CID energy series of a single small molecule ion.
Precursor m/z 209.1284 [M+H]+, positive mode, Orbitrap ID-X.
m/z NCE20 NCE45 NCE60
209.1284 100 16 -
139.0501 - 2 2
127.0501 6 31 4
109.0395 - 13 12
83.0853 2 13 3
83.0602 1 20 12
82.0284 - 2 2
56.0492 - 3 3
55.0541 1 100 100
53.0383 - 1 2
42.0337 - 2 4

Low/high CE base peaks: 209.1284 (C11H17N2O2+) / 55.0541 (C4H7+).
FRAGMENTS	127.0501 C5H7N2O2+; 109.0395 C5H5N2O+; 83.0853 C6H11+; 83.0602 C4H7N2+; 55.0541 C4H7+
FORMULA	C11H16N2O2
SMILES	Cn1cc(C(=O)O)c(C2CCCCC2)n1
